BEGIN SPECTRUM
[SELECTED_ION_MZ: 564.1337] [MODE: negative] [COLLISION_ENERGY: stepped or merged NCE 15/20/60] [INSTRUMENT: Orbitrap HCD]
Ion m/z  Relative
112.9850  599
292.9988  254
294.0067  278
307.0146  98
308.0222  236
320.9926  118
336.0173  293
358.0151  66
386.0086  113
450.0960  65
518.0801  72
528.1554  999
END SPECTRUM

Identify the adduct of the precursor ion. [M+Cl]-. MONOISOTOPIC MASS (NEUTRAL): 529.1647. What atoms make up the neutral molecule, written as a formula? C26H29Cl2N5O3. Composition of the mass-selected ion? C26H29Cl3N5O3-. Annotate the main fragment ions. 528.1554 C26H28Cl2N5O3-; 358.0151 C17H10Cl2N3O2-; 336.0173 C17H7ClN3O3-. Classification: Quinolines and derivatives / Aminoquinolines and derivatives. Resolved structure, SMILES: C(#N)c1cnc2cc(OCCCN3CCN(C)CC3)c(OC)cc2c1Nc1cc(OC)c(Cl)cc1Cl. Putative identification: Bosutinib.
